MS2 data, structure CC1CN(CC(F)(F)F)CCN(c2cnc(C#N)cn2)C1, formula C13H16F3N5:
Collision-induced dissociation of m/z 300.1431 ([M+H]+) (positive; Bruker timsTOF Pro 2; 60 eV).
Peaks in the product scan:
m/z          intensité    attribution
106.0420     1.00         C5H4N3+
133.0520     0.82         C6H5N4+
104.0253     0.68         C5H2N3+
92.0316      0.53         C3H4F2N+
120.0568     0.47         C6H6N3+
77.0146      0.46         C4HN2+
112.0378     0.43         C3H5F3N+
147.0675     0.30         C7H7N4+
